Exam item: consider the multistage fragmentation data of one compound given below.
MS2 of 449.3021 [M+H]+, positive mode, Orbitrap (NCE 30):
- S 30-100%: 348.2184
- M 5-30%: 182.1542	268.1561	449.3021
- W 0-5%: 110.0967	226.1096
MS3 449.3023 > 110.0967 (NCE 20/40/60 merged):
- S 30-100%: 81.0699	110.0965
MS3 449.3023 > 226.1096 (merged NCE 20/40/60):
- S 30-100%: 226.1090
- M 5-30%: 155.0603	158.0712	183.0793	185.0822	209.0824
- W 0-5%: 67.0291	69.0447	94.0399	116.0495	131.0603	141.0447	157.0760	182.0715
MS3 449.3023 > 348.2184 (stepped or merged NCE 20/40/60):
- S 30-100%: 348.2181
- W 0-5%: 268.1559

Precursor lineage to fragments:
C26H37N6O+ -(C19H25N5O)-> C7H12N+
C26H37N6O+ -(C14H25NO)-> C12H12N5+
C26H37N6O+ -(C5H11NO)-> C21H26N5+
formula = C26H36N6O
smiles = CC(C)c1c2cc(-c3ccnc(NC4CCC(NC5CCOCC5)CC4)n3)ccc2nn1C
